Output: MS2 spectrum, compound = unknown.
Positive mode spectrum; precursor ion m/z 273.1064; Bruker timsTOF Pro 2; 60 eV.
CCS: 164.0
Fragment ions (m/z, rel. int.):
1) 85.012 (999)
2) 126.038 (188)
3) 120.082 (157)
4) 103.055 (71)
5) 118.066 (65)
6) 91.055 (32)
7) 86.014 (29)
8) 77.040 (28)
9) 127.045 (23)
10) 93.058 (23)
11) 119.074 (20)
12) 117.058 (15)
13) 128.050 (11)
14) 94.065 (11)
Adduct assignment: [M+H]+
Write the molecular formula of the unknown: C15H16N2OS
What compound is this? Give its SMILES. Cc1nc(CC(=O)N2CCc3ccccc32)c(C)s1
